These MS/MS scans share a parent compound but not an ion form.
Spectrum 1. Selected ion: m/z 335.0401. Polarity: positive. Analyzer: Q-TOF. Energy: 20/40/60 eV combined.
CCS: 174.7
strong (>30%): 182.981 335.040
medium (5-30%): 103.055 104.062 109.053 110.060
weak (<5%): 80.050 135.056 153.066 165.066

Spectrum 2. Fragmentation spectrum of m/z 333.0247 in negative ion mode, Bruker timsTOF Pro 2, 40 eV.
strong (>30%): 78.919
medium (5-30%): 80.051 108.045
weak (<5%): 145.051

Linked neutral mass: 334.0328 from 335.0401 as [M+H]+; 334.0320 from 333.0247 as [M-H]-
- what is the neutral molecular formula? C15H15BrN2O2
- Key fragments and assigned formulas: from the [M-H]- precursor, 108.045 C6H6NO-; 80.051 C5H6N-; 78.919 Br-
- 2D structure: Cc1cccc(CNC(=O)c2ccn(C)c(=O)c2)c1Br
